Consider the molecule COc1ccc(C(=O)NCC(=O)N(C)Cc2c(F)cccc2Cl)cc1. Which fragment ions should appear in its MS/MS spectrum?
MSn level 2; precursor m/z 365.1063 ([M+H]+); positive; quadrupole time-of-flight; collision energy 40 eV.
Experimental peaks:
m/z 77.039 (I 3), m/z 107.049 (I 5), m/z 135.045 (I 100), m/z 143.006 (I 45), m/z 174.049 (I 12)
CCS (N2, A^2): 183.1
